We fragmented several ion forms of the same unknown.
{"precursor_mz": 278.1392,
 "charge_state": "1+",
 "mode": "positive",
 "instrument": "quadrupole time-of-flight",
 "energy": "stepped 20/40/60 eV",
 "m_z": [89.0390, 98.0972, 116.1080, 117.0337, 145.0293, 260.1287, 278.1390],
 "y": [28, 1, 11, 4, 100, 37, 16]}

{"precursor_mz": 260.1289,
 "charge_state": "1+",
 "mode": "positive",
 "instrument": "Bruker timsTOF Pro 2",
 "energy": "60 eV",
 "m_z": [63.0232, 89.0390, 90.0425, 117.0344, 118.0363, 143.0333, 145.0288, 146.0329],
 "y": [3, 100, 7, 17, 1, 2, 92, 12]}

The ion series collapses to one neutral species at 277.1319 from 278.1392 as [M+H]+, 277.1322 from 260.1289 as [M+H-H2O]+.
What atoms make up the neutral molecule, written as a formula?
C15H19NO4
Major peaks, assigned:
from the [M+H]+ precursor, 260.1287 C15H18NO3+; 145.0293 C9H5O2+; 117.0337 C8H5O+; 116.1080 C6H14NO+; 89.0390 C7H5+
Annotation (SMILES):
CN(CC(C)(CO)CO)C(=O)c1coc2ccccc12
